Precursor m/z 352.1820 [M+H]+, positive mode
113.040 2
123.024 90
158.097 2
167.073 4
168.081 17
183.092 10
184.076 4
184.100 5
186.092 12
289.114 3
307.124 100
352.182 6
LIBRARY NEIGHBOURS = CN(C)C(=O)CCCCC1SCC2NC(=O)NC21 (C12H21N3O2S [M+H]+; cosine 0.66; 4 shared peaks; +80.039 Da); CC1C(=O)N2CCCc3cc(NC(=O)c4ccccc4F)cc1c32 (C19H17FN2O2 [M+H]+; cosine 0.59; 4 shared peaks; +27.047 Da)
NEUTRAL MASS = 351.1747
FORMULA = C21H22FN3O
PRECURSOR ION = C21H23FN3O+
SMILES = CN(C)C1CCc2[nH]c3ccc(NC(=O)c4ccc(F)cc4)cc3c2C1
INSTRUMENT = Orbitrap ID-X
COLLISION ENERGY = merged NCE 20/30/60
